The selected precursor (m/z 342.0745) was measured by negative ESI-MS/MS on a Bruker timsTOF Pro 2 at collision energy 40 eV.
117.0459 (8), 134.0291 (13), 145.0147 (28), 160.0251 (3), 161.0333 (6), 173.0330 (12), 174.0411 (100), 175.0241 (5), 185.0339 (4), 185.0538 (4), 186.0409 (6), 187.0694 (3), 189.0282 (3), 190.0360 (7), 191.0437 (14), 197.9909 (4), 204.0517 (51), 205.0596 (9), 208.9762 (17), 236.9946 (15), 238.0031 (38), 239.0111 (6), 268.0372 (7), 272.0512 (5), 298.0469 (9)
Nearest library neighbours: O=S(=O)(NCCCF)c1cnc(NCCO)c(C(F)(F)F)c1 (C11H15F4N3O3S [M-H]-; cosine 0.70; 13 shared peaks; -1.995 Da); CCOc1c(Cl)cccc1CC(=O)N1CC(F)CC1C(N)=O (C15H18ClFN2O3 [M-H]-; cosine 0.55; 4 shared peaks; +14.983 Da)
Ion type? [M-H]-
What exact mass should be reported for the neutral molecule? 343.0814
Proposed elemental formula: C11H16F3N3O4S
Candidate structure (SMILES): CN(CCO)S(=O)(=O)c1cnc(NCCO)c(C(F)(F)F)c1
